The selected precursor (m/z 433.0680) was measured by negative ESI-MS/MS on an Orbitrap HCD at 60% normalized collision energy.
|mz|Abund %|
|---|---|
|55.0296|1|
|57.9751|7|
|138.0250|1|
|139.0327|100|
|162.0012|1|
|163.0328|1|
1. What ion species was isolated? [M-H]-
2. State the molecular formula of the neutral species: C18H19ClN6OS2
3. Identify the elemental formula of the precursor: C18H18ClN6OS2-
4. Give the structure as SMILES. Cc1cc(C)nc(SCc2nnc(SCC(=O)Nc3cccc(Cl)c3)n2C)n1
